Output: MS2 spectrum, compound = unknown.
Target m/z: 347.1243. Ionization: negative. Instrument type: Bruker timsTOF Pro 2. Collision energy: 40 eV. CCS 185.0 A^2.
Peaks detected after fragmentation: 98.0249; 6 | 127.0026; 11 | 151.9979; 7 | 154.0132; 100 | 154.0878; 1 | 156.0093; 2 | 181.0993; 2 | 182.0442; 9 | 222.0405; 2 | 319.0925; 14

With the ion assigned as [M-H]-, the free molecule has mass 347.1243 + 1.0073 = 348.1316.
How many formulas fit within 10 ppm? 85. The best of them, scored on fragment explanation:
C12H21ClN6O4 +0.8 ppm, 99%
C15H22F2N2O3S -1.0 ppm, 99%
C11H21N6O5P +1.4 ppm, 99%
C18H21FN2O2S +2.3 ppm, 100%
C10H17FN8O5 +2.8 ppm, 99%
No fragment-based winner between C18H21FN2O2S and C12H21ClN6O4; C18H21FN2O2S is assigned (+2.3 ppm, RDBE 9).
MS2 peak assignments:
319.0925 C16H16FN2O2S-, loss of ethylene (C2H4)
182.0442 C9H9FNS-, loss of C9H11NO2
154.0132 C7H5FNS-, loss of C11H15NO2
151.9979 C7H3FNS-, loss of C11H17NO2
127.0026 C6H4FS-, loss of C12H16N2O2
98.0249 C4H4NO2-, loss of C14H16FNS
Compound: O=C(NC1CCSc2c(F)cccc21)C1CC(=O)N(CC2CC2)C1; Formula: C18H21FN2O2S
